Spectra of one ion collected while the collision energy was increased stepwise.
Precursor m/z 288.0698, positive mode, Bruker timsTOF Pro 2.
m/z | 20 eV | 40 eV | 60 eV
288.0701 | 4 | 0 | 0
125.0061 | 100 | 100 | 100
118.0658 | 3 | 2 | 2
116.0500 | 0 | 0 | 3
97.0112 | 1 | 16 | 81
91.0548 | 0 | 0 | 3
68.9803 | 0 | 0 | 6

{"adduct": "[M+H]+", "fragments": "125.0061 C6H5OS+; 97.0112 C5H5S+", "formula": "C15H13NO3S", "smiles": "C(=O)(c1cscc1C)N1CC(C(=O)O)c2ccccc21"}
